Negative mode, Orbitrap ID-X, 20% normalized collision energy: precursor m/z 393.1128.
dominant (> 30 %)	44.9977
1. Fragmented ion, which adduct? [M+HCOO]-
2. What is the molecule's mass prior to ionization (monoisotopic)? 348.1144
3. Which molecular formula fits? C17H20N2O4S
4. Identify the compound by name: {1-[1-(4-methylbenzenesulfonyl)-1H-pyrrole-3-carbonyl]pyrrolidin-3-yl}methanol
5. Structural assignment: O=S(=O)(c1ccc(C)cc1)n1ccc(C(=O)N2CCC(CO)C2)c1
